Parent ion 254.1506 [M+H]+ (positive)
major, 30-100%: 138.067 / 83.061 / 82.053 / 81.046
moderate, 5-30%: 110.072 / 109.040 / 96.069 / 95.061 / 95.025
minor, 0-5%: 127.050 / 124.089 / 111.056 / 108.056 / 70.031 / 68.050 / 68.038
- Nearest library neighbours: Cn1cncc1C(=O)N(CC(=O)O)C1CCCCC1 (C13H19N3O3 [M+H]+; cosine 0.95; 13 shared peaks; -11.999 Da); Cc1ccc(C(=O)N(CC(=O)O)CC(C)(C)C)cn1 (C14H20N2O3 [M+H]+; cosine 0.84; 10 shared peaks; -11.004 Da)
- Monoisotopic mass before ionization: 253.1426
- Which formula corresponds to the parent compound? C12H19N3O3
- Peak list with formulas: 138.067 C6H8N3O+, 109.040 C5H5N2O+, 83.061 C4H7N2+, 82.053 C4H6N2+, 81.046 C4H5N2+
- Present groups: carboxylic acid; amide; imidazole
- 2D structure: Cn1cncc1C(=O)N(CC(=O)O)CC(C)(C)C
- Instrument: Bruker timsTOF Pro 2
- Energy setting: 60 eV
- Collision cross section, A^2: 159.9
